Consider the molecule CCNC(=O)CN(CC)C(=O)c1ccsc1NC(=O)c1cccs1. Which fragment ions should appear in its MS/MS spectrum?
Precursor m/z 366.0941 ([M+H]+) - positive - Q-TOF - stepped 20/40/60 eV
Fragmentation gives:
# S [>30%]
110.9906 [C5H3OS+]; 131.1184 [C6H15N2O+]; 235.9843 [C10H6NO2S2+]
# M [5-30%]
151.9807 [C6H2NO2S+]; 321.0398 [C14H13N2O3S2+]
# W [<5%]
82.9961 [C4H3S+]; 322.0372 [C13H12N3O3S2+]
CCS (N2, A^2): 258.9
